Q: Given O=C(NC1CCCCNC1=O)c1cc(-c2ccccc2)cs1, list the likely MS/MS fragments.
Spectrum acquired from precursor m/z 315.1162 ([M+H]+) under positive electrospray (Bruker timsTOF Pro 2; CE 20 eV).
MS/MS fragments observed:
<peaks>
84.0809 | 10 = C5H10N+
112.0761 | 4 = C6H10NO+
155.0819 | 5 = C7H11N2O2+
186.0376 | 3 = C11H8NS+
187.0216 | 100 = C11H7OS+
189.0191 | 6
297.1061 | 23 = C17H17N2OS+
315.1166 | 27 = C17H19N2O2S+
</peaks>
